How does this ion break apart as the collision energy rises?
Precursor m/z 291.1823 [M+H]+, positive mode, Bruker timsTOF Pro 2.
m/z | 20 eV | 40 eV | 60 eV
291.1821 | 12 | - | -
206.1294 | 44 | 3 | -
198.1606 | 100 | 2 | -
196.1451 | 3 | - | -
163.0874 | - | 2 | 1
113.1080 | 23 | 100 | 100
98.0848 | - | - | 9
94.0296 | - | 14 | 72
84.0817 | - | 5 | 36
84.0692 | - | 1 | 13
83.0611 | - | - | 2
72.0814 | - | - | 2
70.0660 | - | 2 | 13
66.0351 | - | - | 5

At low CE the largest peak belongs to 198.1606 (C10H20N3O+); by high CE, 113.1080 (C6H13N2+) is largest.
fragments: 206.1294 C11H16N3O+, 198.1606 C10H20N3O+, 113.1080 C6H13N2+, 94.0296 C5H4NO+, 84.0817 C5H10N+, 84.0692 C4H8N2+, 70.0660 C4H8N+
formula: C15H22N4O2
smiles: CC(C(=O)NC1CC1)N1CCN(C(=O)c2ccc[nH]2)CC1
name: N-cyclopropyl-2-[4-(1H-pyrrole-2-carbonyl)piperazin-1-yl]propanamide
